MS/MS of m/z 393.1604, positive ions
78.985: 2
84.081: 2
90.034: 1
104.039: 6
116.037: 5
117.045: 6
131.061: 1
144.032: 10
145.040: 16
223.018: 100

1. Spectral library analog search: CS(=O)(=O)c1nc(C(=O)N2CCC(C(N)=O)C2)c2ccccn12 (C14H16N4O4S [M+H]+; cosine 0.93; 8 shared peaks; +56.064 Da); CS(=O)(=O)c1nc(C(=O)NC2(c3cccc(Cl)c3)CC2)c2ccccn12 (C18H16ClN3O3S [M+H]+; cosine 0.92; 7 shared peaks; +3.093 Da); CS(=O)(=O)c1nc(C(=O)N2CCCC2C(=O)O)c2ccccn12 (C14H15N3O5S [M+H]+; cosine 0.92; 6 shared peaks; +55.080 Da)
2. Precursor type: [M+H]+
3. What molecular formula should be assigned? C18H24N4O4S
4. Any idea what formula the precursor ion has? C18H25N4O4S+
5. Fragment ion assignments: 145.040 C8H5N2O+, 117.045 C7H5N2+, 116.037 C7H4N2+
6. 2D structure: O=S(C)(=O)c1nc(C(=O)N2CCCCC2CC(=O)NCC)c2ccccn12
7. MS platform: Bruker timsTOF Pro 2
8. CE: 60 eV
9. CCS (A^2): 193.4
